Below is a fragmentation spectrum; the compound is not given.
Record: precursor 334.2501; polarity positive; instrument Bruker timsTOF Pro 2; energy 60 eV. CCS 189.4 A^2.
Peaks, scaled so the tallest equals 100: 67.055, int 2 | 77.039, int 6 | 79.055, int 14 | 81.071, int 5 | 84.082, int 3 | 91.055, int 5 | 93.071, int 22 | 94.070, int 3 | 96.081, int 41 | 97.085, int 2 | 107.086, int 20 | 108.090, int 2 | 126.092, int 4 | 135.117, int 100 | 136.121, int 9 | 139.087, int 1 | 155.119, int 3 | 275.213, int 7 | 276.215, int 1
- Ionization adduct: [M+H]+
- Precursor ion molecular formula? C19H32N3O2+
- Ion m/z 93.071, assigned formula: C7H9+
- Marker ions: 84.082 = tetrahydropyridinium (piperidine type)
- Assigned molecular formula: C19H31N3O2
- Rings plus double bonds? 6
- Top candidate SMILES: NC(=O)CC1CCCCN1CC(=O)NC1C2CC3CC(C2)CC1C3
